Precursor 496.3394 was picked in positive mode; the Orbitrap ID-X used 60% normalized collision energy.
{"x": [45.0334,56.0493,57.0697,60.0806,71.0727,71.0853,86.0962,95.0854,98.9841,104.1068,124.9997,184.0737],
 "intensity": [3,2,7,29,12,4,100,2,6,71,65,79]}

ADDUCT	[M]+
FORMULA	C24H51NO7P+
FRAGMENTS	184.0737 C5H15NO4P+; 124.9997 C2H6O4P+; 104.1068 C5H14NO+; 86.0962 C5H12N+; 60.0806 C3H10N+
DIAGNOSTIC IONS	184.0737 = phosphocholine head group; 104.1068 = choline; 60.0806 = protonated trimethylamine; 57.0697 = butyl cation
CLASS	Glycerophosphocholines
SMILES	CCCCCCCCCCCCCCCC(=O)OCC(O)COP(=O)(O)OCC[N+](C)(C)C
NAME	1-Palmitoyl-sn-glycero-3-phosphocholine
